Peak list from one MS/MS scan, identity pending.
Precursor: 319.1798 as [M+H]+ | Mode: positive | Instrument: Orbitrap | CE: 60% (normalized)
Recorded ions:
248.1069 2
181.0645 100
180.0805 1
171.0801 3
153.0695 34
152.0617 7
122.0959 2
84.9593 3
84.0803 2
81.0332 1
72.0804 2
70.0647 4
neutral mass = 318.1732
precursor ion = C21H23N2O+
fragments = 181.0645 C13H9O+, 153.0695 C12H9+, 152.0617 C12H8+
diagnostic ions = 70.0647 = pyrrolinium (proline/pyrrolidine immonium)
formula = C21H22N2O
rdbe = 12
groups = amide; tertiary amine; benzene ring; pyrrolidine; alkyne
smiles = O=C(NCC#CCN1CCCC1)c1ccc(-c2ccccc2)cc1
